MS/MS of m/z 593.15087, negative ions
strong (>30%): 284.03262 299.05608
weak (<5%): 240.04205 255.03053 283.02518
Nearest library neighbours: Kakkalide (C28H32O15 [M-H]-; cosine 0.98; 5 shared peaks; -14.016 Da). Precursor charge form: [M-H]-. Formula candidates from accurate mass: C27H30O15 (-0.5 ppm), C26H29Cl2F5N4O2 (-1.1 ppm), C21H32ClN6O10P (-4.1 ppm), C23H31ClF3N6O3PS (+4.2 ppm); 453 CHNOPSFCl formulas within 5 ppm. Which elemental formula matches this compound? C27H30O15. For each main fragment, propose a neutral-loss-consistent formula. 299.05608 C16H11O6-; 284.03262 C15H8O6-; 240.04205 C14H8O4-. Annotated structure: c1(=O)c(-c2ccc(O)cc2)coc2cc(OC3OC(COC4OCC(O)C(O)C4O)C(O)C(O)C3O)c(OC)c(O)c12. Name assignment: Tectorigenin 7-O-xylosylglucoside. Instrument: Orbitrap ID-X. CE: merged NCE 15/20/60.
